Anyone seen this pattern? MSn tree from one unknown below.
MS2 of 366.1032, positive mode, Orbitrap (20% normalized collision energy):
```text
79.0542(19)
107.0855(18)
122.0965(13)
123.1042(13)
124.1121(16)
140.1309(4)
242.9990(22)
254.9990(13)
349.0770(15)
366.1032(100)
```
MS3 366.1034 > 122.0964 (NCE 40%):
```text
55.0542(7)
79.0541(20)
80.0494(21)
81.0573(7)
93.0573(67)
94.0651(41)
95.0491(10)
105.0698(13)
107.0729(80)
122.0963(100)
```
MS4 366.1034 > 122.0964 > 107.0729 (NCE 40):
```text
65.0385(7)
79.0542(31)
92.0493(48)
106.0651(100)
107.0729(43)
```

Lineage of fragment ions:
C17H21ClN3O2S+ -(C9H9ClN2O2S)-> C8H12N+ -(CH3)-> C7H9N+
Q: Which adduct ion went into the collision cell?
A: [M+H]+
Q: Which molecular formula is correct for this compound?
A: C17H20ClN3O2S
Q: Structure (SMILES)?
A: NCC1CN(S(=O)(=O)c2cccc3c(Cl)ccnc23)C2(CCC2)C1
